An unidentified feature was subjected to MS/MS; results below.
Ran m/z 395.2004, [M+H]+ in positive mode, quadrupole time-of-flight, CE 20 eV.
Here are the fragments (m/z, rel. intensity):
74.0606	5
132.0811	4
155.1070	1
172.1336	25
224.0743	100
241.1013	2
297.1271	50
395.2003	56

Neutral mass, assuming [M+H]+: 395.2004 - 1.0073 = 394.1931 Da.
Of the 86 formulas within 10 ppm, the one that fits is C20H30N2O4S (+1.3 ppm, RDBE 7).
Going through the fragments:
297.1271 C14H21N2O3S+, loss of C6H10O
224.0743 C11H14NO2S+, loss of C9H17NO2
172.1336 C9H18NO2+, loss of C11H13NO2S
132.0811 C9H10N+, loss of C11H21NO4S
74.0606 C3H8NO+, loss of C17H23NO3S
Answer: C20H30N2O4S, CC(NC1CCOC2(CCOCC2)C1)c1cccc(N2CCCS2(=O)=O)c1
